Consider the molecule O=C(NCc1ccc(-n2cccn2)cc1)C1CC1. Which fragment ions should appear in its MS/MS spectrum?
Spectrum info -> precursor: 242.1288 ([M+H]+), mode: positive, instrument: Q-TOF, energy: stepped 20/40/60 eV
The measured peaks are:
strong (>30%): 157.077 [C10H9N2+]
medium (5-30%): 145.076 [C9H9N2+] 130.066 [C9H8N+] 128.062 127.054 103.055 90.046 [C7H6+] 89.039 [C7H5+] 77.039 [C6H5+]
